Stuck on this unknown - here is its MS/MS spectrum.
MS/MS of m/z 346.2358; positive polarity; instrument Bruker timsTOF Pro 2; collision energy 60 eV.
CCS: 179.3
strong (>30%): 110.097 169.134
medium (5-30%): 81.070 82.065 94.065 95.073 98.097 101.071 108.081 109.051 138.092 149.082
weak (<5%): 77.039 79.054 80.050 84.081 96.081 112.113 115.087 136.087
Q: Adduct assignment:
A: [M+H]+
Q: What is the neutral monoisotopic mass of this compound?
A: 345.2277
Q: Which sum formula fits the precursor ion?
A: C17H28N7O+
Q: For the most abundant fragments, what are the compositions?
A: 169.134 C9H17N2O+, 138.092 C8H12NO+, 110.097 C7H12N+, 101.071 C4H9N2O+, 98.097 C6H12N+, 95.073 C6H9N+, 94.065 C6H8N+, 82.065 C5H8N+
Q: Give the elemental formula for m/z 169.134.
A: C9H17N2O+
Q: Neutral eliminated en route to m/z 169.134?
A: C8H11N5
Q: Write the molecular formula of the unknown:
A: C17H27N7O
Q: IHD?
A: 8
Q: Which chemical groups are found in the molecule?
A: amide, tertiary amine, aniline nitrogen, piperidine, pyrimidine
Q: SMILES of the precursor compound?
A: CNC(=O)CN1CCC(CN(C)c2c(C)c(C)nc3ncnn23)CC1
